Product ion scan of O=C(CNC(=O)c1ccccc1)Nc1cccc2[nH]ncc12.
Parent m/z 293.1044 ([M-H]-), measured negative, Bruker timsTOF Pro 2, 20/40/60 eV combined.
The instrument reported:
293.104	50
160.040	45
132.056	100
131.049	2
116.050	8
104.050	5
91.030	6
